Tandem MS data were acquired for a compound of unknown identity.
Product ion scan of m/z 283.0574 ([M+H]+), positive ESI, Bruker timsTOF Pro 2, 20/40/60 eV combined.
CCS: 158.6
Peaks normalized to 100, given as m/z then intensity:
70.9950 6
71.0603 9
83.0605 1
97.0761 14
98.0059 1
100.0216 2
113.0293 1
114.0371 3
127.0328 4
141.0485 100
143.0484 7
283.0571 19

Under [M+H]+, neutral M equals 283.0574 - 1.0073 = 282.0501 Da.
55 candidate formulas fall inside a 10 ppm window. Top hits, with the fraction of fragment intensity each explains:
C10H8F2N6S +0.7 ppm, 100%
C12H14N2O2S2 +1.6 ppm, 100%
C9H15FN2O3S2 -2.4 ppm, 100%
C7H9F3N6OS -3.3 ppm, 100%
The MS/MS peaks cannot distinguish C12H14N2O2S2 from C10H8F2N6S. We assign C12H14N2O2S2 (+1.6 ppm error, RDBE 7).
Fragment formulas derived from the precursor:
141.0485 C6H9N2S+, loss of C6H6O2S
127.0328 C5H7N2S+, loss of C7H8O2S
Fragment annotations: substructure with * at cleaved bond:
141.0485 *Cc1csc(N(C)C)n1
127.0328 *c1csc(N(C)C)n1
Compound: O=S(=O)(Cc1csc(N(C)C)n1)c1ccccc1; Formula: C12H14N2O2S2
